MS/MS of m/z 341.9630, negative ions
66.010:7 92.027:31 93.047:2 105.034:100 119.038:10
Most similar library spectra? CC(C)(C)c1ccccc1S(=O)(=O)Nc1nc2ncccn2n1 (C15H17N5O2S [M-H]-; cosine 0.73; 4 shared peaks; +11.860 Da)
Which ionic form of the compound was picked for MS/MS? [M-H]-
What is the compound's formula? C11H7Cl2N5O2S
Precursor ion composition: C11H6Cl2N5O2S-
Which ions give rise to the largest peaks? 119.038 C5H3N4-
RDBE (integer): 10
What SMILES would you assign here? O=S(=O)(Nc1nc2ncccn2n1)c1c(Cl)cccc1Cl
MS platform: Bruker timsTOF Pro 2
CE: 60 eV
Collision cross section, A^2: 168.2
